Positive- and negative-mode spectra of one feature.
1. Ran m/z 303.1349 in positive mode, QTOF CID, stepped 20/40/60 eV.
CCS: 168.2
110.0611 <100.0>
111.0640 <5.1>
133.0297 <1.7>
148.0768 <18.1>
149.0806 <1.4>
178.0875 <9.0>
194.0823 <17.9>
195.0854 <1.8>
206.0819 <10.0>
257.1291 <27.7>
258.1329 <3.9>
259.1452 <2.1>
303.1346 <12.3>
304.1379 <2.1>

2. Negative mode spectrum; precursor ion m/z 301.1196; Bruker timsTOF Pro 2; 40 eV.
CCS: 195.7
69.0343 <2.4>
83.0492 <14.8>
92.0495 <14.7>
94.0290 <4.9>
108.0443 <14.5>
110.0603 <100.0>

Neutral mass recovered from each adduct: 302.1276 from 303.1349 as [M+H]+, 302.1269 from 301.1196 as [M-H]-.
Formula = C16H18N2O4
Fragments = from the [M+H]+ precursor, 257.1291 C15H17N2O2+; 206.0819 C11H12NO3+; 194.0823 C10H12NO3+; 148.0768 C9H10NO+; 110.0611 C6H8NO+
Smiles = Cc1nc(CN2CCOc3ccccc3C2C(=O)O)oc1C
Name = 4-[(4,5-dimethyl-1,3-oxazol-2-yl)methyl]-2,3,4,5-tetrahydro-1,4-benzoxazepine-5-carboxylic acid
